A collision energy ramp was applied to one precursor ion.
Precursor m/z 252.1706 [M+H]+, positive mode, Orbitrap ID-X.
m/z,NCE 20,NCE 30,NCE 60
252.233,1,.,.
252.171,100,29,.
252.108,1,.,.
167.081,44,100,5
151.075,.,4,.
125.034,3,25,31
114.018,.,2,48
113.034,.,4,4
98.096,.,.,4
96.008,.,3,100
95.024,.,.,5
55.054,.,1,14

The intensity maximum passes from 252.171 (C13H22N3O2+) at low energy to 96.008 (C4H2NO2+) at high energy.
formula	C13H21N3O2
smiles	CC(CNC(=O)c1cocn1)CN1CCCCC1
